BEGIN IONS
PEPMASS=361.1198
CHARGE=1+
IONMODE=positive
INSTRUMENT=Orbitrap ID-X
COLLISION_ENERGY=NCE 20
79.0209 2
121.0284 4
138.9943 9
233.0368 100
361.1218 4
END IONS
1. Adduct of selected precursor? [M+H]+
2. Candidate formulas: C20H21ClO4 (-0.9 ppm), C18H17FN2O5 (+1.0 ppm), C19H13FN6O (-2.7 ppm), C15H21ClF4O3 (+2.7 ppm), C13H17F5N2O4 (+4.7 ppm); 53 CHNOPSFCl formulas within 5 ppm
3. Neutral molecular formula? C20H21ClO4
4. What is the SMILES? CC(C)OC(=O)C(C)(C)Oc1ccc(C(=O)c2ccc(Cl)cc2)cc1
5. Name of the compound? fenofibrate
